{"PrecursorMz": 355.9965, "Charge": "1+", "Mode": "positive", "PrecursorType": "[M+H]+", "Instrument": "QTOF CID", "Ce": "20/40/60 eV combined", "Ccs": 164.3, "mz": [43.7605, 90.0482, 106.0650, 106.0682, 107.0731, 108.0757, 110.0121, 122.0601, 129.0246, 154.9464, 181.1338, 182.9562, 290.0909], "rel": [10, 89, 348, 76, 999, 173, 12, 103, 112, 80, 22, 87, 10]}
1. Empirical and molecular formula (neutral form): C14H14BrNO3S
2. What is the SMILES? COc1cc(S(=O)(=O)Nc2ccccc2C)ccc1Br
3. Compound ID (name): 4-bromo-3-methoxy-N-(2-methylphenyl)benzene-1-sulfonamide
